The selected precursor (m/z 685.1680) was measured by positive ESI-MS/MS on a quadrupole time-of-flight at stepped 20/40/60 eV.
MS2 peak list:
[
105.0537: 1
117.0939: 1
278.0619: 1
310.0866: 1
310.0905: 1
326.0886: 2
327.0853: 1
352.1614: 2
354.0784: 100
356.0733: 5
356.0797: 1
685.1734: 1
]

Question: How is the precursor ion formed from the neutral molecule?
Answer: [2M+Na]+
Question: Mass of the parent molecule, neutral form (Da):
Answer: 331.0890
Question: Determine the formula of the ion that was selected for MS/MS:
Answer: C28H36F2N2NaO10S2+
Question: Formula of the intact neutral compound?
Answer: C14H18FNO5S
Question: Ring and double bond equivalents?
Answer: 6
Question: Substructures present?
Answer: carboxylic acid, methoxy, sulfonamide, benzene ring, pyrrolidine, aryl fluoride
Question: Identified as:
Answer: 1-(2-fluoro-3-methylbenzenesulfonyl)-2-(methoxymethyl)pyrrolidine-2-carboxylic acid
Question: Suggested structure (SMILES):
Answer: COCC1(C(=O)O)CCCN1S(=O)(=O)c1cccc(C)c1F
